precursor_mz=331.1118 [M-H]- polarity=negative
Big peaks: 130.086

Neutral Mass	332.1195
Formula	C17H20N2O3S
Rdbe	9
Groups	carboxylic acid; amide; benzene ring; thiazole
Smiles	CC(C)CC(NC(=O)Cc1csc(-c2ccccc2)n1)C(=O)O
Instrument	Orbitrap ID-X
Collision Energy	NCE 30%
